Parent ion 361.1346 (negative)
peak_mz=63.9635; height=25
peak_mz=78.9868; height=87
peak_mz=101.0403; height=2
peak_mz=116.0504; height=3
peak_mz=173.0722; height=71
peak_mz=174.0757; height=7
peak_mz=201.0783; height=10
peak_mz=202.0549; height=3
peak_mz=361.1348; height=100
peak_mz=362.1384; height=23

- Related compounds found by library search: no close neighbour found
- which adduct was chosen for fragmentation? [M-H]-
- Candidate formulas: C11H21F3N4O6 (+1.5 ppm), C17H22N4O3S (+1.7 ppm), C16H25Cl2FN4 (-5.9 ppm), C10H22F3N6O3P (-6.7 ppm), C14H26N4O3S2 (-7.6 ppm); 92 CHNOPSFCl formulas within 10 ppm
- Elemental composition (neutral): C17H22N4O3S
- What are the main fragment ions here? 201.0783 C10H9N4O-, 78.9868 CH3O2S-, 63.9635 O2S-
- Which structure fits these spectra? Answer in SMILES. CS(=O)(=O)C1CCCCC1NC(=O)Cn1cc(-c2ccccc2)nn1
- MS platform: Bruker timsTOF Pro 2
- Energy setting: stepped 20/40/60 eV
- CCS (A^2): 189.1
